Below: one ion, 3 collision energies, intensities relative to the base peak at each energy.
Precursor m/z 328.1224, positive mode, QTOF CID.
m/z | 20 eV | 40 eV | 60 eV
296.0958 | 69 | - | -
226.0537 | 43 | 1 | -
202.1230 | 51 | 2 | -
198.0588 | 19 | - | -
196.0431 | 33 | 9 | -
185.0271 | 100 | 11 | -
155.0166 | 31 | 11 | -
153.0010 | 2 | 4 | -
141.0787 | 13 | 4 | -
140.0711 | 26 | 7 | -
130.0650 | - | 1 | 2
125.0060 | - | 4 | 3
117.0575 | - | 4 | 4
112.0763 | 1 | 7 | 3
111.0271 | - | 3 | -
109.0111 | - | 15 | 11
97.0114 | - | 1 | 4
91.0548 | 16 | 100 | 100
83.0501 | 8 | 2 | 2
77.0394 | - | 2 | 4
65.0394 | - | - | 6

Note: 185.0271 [C8H9O3S+] is the top peak at low CE, replaced by 91.0548 [C7H7+] once the energy is high.
{"adduct": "[M+H]+", "fragments": "296.0958 C14H18NO4S+; 226.0537 C10H12NO3S+; 198.0588 C9H12NO2S+; 196.0431 C9H10NO2S+; 185.0271 C8H9O3S+; 155.0166 C7H7O2S+; 141.0787 C7H11NO2+; 140.0711 C7H10NO2+", "formula": "C15H21NO5S", "smiles": "COCc1ccccc1S(=O)(=O)N1CCOC2(CCOC2)C1"}
